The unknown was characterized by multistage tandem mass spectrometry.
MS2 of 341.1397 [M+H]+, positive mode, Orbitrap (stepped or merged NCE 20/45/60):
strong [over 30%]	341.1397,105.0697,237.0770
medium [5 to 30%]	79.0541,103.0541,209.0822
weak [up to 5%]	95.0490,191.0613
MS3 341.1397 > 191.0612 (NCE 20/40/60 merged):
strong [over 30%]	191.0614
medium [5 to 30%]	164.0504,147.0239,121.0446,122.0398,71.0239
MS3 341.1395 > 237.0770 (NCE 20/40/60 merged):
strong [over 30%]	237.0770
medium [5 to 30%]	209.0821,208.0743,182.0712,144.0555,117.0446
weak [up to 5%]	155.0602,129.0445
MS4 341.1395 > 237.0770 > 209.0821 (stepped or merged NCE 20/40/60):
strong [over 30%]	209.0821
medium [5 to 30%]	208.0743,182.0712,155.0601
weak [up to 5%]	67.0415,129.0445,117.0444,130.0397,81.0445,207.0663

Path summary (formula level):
C21H17N4O+ -(C8H8)-> C13H9N4O+ -(CO)-> C12H9N4+
Proposed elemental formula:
C21H16N4O
Deduced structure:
c1ccc2nc3nc(-c4ccco4)n(CCc4ccccc4)c3nc2c1
